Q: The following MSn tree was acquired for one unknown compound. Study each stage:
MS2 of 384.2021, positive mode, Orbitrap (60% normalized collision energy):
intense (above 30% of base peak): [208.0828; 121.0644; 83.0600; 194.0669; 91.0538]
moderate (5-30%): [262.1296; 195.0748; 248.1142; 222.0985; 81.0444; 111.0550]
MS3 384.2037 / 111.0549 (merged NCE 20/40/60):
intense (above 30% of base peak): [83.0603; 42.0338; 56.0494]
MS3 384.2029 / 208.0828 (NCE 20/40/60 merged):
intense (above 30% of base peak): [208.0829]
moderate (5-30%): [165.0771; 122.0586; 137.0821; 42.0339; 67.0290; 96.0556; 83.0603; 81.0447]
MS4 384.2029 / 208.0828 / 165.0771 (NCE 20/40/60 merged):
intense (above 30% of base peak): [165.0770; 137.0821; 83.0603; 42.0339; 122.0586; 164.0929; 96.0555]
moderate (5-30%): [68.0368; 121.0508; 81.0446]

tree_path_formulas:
C20H26N5O3+, minus C12H16O gives C8H10N5O2+, minus CHNO gives C7H9N4O+
adduct	[M+H]+
formula	C20H25N5O3
smiles	COc1ccccc1CC1CCN(c2nc3c(c(=O)[nH]c(=O)n3C)n2C)CC1
name	8-{4-[(2-methoxyphenyl)methyl]piperidin-1-yl}-3,7-dimethyl-2,3,6,7-tetrahydro-1H-purine-2,6-dione
